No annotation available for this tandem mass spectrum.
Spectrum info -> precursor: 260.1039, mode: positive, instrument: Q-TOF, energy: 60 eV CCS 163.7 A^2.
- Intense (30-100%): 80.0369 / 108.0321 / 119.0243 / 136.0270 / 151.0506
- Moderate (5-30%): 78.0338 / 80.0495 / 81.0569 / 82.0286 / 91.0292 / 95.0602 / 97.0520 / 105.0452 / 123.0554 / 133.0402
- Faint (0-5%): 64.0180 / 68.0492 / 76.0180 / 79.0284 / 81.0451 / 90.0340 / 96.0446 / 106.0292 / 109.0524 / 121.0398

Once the [M+H]+ adduct is accounted for, M = 260.1039 - 1.0073 = 259.0966 Da.
10 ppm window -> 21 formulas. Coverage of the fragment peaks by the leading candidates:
C10H14FN3O4 -0.8 ppm, 87%
C13H13N3O3 +3.6 ppm, 98%
C8H14ClN7O +6.9 ppm, 87%
C7H14N7O2P +7.6 ppm, 98%
C10H17N3O3S -9.4 ppm, 87%
Coverage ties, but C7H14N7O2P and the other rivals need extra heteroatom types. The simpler C13H13N3O3 is right (+3.6 ppm; RDBE 9).
Interpretation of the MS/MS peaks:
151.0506 C7H7N2O2+, loss of C6H7NO
136.0270 C6H4N2O2+, loss of C7H10NO
119.0243 C6H3N2O+, loss of C7H11NO2
108.0321 C5H4N2O+, loss of C8H10NO2
80.0369 C4H4N2+, loss of C9H10NO3
Likely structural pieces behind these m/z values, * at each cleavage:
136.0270 *C(=O)Nc1ccc(=O)n(*)c1
108.0321 *Nc1ccc(=O)n(*)c1
Pretty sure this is C1(c2cc(C(=O)Nc3ccc(=O)n(C)c3)no2)CC1 - formula checks out as C13H13N3O3.
